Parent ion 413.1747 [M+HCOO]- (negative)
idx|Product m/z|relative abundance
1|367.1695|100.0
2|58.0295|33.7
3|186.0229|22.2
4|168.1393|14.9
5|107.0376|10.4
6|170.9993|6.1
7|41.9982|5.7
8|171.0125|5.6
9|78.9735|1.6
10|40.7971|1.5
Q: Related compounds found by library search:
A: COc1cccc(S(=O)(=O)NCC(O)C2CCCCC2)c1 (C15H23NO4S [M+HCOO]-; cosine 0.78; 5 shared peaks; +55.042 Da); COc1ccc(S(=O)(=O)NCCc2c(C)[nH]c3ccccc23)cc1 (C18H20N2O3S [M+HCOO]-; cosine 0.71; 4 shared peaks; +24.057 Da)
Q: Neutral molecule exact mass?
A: 368.1770
Q: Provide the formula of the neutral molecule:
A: C18H28N2O4S
Q: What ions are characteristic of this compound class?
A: 41.9982 = cyanate
Q: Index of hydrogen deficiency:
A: 6
Q: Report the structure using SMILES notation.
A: O=S(=O)(NCCC(=O)NC1CCCCCCC1)c1ccc(OC)cc1
Q: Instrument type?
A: Orbitrap ID-X, MSn scans merged into one pseudo-MS2
Q: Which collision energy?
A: merged NCE 20/30/40/60
